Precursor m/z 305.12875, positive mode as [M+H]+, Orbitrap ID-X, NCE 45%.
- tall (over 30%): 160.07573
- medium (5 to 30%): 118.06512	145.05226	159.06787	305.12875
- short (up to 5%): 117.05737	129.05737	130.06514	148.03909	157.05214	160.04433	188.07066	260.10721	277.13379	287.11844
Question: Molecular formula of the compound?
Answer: C19H16N2O2
Question: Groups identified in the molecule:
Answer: amide; methoxy; benzene ring; pyridine
Question: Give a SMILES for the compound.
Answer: COc1ccc2nccc(C(=O)N3Cc4ccccc4C3)c2c1
